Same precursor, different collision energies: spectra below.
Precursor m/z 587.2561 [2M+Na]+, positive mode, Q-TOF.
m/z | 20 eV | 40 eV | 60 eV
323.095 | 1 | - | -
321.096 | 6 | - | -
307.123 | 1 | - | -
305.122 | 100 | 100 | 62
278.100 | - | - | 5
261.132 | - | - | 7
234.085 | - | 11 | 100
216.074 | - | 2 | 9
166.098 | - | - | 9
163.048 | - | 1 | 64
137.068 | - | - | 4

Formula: C12H18N4O4
Smiles: O=C(CN(C)C(=O)C(C)n1cccn1)NC(C)C(=O)O
